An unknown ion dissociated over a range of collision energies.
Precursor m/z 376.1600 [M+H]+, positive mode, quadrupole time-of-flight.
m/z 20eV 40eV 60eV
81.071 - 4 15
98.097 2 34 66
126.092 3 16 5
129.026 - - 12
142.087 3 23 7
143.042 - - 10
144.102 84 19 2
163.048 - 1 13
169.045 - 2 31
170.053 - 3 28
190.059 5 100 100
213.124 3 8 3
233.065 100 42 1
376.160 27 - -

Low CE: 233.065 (C8H8F3N4O+) most intense. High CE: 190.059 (C7H7F3N3+) most intense.
1. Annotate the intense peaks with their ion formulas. 233.065 C8H8F3N4O+, 190.059 C7H7F3N3+, 170.053 C7H6F2N3+, 144.102 C7H14NO2+, 142.087 C7H12NO2+, 129.026 C5H3F2N2+, 126.092 C7H12NO+, 98.097 C6H12N+
2. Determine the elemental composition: C15H20F3N5O3
3. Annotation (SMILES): CC1CC(C(=O)O)CN(C(=O)NCCNc2nccc(C(F)(F)F)n2)C1
